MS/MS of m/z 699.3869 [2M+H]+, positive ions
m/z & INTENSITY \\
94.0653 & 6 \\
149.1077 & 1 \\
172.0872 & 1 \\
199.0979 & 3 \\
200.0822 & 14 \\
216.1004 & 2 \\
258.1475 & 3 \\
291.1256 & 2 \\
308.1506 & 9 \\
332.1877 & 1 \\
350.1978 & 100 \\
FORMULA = C20H23N5O
FRAGMENTS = 350.1978 C20H24N5O+, 308.1506 C17H18N5O+, 200.0822 C11H10N3O+, 94.0653 C6H8N+
SMILES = CC(C)N(Cc1cccnc1)C(=O)c1cccc(Nc2cnn(C)c2)c1
NAME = 3-[(1-methyl-1H-pyrazol-4-yl)amino]-N-(propan-2-yl)-N-[(pyridin-3-yl)methyl]benzamide
INSTRUMENT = Bruker timsTOF Pro 2
COLLISION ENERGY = 20/40/60 eV combined
CCS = 259.8
